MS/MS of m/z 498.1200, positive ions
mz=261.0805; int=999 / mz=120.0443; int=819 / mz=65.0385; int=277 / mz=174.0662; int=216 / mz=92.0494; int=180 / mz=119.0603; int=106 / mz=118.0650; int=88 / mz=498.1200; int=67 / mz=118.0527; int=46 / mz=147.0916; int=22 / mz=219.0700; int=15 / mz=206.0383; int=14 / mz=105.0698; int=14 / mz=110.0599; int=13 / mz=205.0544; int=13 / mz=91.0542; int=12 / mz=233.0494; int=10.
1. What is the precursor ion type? [M+H]+
2. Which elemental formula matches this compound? C22H23N7OS3
3. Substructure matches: amide, aniline nitrogen, thioether, benzene ring
4. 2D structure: CCn1c(SCC(=O)Nc2nnc(SCc3cccc(C)c3)s2)nnc1-c1ccc(N)cc1
5. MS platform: Orbitrap ID-X, MSn scans merged into one pseudo-MS2
6. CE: NCE 15/20/40/60 merged
